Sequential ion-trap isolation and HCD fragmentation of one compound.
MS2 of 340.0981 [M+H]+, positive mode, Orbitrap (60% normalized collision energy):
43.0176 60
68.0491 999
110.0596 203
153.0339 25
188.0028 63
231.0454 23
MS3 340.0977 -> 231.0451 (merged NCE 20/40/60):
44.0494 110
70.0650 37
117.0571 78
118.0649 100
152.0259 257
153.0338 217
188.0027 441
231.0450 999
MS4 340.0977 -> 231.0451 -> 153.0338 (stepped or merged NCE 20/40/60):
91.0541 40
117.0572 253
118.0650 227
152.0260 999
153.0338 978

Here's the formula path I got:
C16H20Cl2N3O+ -(C6H7NO)-> C10H13Cl2N2+ -(C2H5ClN)-> C8H8ClN+
Assigned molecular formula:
C16H19Cl2N3O
SMILES:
Cc1noc(C)c1CN1CCN(c2cccc(Cl)c2Cl)CC1
